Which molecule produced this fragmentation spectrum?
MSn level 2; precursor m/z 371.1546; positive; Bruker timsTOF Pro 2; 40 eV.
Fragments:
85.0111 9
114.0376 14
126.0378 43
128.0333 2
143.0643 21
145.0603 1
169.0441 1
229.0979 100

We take [M+H]+, so the intact neutral weighs 371.1546 - 1.0073 = 370.1473 Da.
91 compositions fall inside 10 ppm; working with C19H22N4O2S (+2.6 ppm; RDBE 11).
Peak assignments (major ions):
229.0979 C13H13N2O2+, loss of C6H10N2S
143.0643 C6H11N2S+, loss of C13H12N2O2
126.0378 C6H8NS+, loss of C13H15N3O2
114.0376 C5H8NS+, loss of C14H15N3O2
Proposed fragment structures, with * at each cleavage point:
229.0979 *C(=O)c1nn(-c2cccc(C(C)C)c2)cc1O
143.0643 *NCCc1csc(C)n1
126.0378 *CCc1csc(C)n1
114.0376 *Cc1csc(C)n1
This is 4-hydroxy-N-[2-(2-methyl-1,3-thiazol-4-yl)ethyl]-1-[3-(propan-2-yl)phenyl]-1H-pyrazole-3-carboxamide (C19H22N4O2S): Cc1nc(CCNC(=O)c2nn(-c3cccc(C(C)C)c3)cc2O)cs1
